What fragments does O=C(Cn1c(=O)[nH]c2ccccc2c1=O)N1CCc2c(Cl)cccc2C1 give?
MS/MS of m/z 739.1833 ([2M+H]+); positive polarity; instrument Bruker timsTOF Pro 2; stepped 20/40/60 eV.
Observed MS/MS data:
168.0567|4% = C9H11ClN+; 168.0770|3%; 175.0520|29%; 203.0453|35% = C10H7N2O3+; 370.0960|100% = C19H17ClN3O3+
CCS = 245.2
